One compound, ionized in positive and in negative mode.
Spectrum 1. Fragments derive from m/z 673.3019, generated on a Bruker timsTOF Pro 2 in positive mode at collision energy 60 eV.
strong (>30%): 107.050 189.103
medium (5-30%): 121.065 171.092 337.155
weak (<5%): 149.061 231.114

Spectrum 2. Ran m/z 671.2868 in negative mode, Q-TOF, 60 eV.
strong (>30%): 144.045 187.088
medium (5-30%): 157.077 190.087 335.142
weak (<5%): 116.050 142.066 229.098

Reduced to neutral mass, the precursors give 336.1473 from 673.3019 as [2M+H]+; 336.1470 from 671.2868 as [2M-H]-.
Question: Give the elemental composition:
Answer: C20H20N2O3
Question: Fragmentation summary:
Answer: from the [2M-H]- precursor, 335.142 C20H19N2O3-, 190.087 C11H12NO2-, 187.088 C11H11N2O-, 157.077 C10H9N2-, 144.045 C9H6NO-
Question: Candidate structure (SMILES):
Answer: C1COC(c2cccc(C#N)c2)CN1C(=O)CCc1ccc(O)cc1
Question: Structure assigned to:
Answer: 3-{4-[3-(4-hydroxyphenyl)propanoyl]morpholin-2-yl}benzonitrile
